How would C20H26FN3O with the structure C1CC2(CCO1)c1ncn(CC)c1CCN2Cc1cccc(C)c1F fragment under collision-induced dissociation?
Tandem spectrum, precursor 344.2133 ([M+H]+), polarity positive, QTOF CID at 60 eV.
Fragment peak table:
123.0607 | 100 C8H8F+
163.1234 | 46 C10H15N2+
148.0994 | 15 C9H12N2+
108.0813 | 14 C7H10N+
103.0547 | 12 C8H7+
135.0919 | 10 C8H11N2+
77.0391 | 8 C6H5+
119.0618 | 5
93.0578 | 5 C6H7N+
147.0916 | 5 C9H11N2+
94.0654 | 5 C6H8N+
133.0767 | 5
122.0960 | 4 C8H12N+
134.0848 | 4
91.0546 | 4 C7H7+
120.0680 | 3 C7H8N2+
CCS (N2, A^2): 181.8
